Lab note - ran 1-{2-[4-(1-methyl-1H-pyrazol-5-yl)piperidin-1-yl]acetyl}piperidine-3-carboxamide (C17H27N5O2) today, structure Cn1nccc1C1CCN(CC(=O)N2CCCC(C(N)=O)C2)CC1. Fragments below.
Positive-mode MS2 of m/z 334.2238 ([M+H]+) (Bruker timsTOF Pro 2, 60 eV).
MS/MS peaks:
+++ (>30%)	107.0606 123.0559 135.0923 137.1080 163.1242
++ (5-30%)	70.0652 80.0496 81.0441 82.0530 94.0661 95.0609 106.0523 110.0850 120.0689 121.0769 133.0768 147.0922 148.0994 161.1077 178.1344
CCS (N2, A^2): 185.4
